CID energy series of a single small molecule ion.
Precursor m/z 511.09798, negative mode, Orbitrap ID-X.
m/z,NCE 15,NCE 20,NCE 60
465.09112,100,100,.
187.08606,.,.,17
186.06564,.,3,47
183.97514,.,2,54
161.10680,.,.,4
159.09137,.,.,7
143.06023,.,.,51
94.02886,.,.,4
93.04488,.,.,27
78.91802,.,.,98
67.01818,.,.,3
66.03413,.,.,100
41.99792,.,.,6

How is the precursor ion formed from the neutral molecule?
[M+HCOO]-
Write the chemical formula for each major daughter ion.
465.09112 C23H22BrN4O2-
Empirical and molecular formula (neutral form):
C23H23BrN4O2
What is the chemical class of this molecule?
Organoheterocyclic compounds > Piperidines > N-acylpiperidines
Proposed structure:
C(=O)(c1cccn1-c1cccnc1)N1CCC(C(=O)Nc2ccc(Br)cc2C)CC1
What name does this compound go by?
N-(4-BROMO-2-METHYLPHENYL)-1-[1-(PYRIDIN-3-YL)-1H-PYRROLE-2-CARBONYL]PIPERIDINE-4-CARBOXAMIDE
